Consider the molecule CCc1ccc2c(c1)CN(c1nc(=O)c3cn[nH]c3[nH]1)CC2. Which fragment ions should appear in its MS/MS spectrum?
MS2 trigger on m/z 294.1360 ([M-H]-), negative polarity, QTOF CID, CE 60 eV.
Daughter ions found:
92.026 [99],
106.017 [89],
106.028 [83],
108.020 [65],
133.016 [100],
135.031 [29],
150.043 [20],
170.083 [21]
